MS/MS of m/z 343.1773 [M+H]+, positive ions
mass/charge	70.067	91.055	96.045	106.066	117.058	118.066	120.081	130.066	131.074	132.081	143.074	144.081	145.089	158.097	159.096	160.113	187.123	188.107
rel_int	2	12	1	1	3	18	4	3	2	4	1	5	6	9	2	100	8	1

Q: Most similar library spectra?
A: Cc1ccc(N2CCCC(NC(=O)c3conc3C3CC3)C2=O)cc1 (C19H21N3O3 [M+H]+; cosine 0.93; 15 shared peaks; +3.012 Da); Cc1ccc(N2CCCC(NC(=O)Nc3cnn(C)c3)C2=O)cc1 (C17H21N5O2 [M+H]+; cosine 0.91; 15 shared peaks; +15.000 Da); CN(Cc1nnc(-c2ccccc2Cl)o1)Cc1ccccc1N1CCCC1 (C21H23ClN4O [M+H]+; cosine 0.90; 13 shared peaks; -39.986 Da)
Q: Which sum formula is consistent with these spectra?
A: C18H22N4O3
Q: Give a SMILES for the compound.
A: Cc1ccc(N2CCCC(NC(=O)NCc3cc(C)on3)C2=O)cc1
Q: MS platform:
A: Bruker timsTOF Pro 2
Q: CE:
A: 60 eV
Q: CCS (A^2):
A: 184.7
